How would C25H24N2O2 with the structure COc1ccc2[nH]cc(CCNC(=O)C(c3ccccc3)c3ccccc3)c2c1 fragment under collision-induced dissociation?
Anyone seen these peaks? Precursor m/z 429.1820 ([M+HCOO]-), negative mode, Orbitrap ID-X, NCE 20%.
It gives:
Peak m/z	41.998	44.998	167.085	189.102	215.081	383.174
RelativeIntensity	10	35	39	6	19	100
label	CNO-	-	C13H11-	C11H13N2O-	C12H11N2O2-	C25H23N2O2-
